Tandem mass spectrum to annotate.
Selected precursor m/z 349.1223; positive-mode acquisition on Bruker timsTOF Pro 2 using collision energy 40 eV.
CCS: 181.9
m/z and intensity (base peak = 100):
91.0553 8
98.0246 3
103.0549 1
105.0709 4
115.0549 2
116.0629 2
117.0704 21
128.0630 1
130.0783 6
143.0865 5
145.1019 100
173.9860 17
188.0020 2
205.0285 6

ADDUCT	[M+H]+
DIAGNOSTIC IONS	91.0553 = benzyl/tropylium
FORMULA	C17H20N2O4S
SMILES	CNS(=O)(=O)c1ccc(C(=O)NC2CCCCc3ccccc32)o1
